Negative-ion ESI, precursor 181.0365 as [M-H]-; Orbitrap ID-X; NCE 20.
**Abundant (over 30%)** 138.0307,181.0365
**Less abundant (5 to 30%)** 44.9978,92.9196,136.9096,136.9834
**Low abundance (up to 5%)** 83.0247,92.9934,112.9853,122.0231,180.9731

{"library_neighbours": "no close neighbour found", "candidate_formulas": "C4H8F2N4S (0.0 ppm), C6H6N4O3 (-1.2 ppm), C6H14O2S2 (+1.4 ppm)", "formula": "C6H6N4O3"}
